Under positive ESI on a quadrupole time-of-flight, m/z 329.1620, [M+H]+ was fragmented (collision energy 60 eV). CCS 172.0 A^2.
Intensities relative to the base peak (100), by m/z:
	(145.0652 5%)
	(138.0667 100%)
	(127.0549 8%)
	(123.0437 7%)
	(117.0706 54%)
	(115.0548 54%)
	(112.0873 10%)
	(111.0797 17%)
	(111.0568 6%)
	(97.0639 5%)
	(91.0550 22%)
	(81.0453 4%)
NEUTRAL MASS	328.1535
PRECURSOR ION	C17H21N4O3+
FRAGMENTS	138.0667 C6H8N3O+, 117.0706 C9H9+, 115.0548 C9H7+
DIAGNOSTIC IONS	91.0550 = benzyl/tropylium
FORMULA	C17H20N4O3
RDBE	10
GROUPS	amide, aniline nitrogen, benzene ring, pyrrolidine, pyrazole
SMILES	Cc1nn(C)c(N)c1C(=O)N1CCCC1c1ccc2c(c1)OCO2
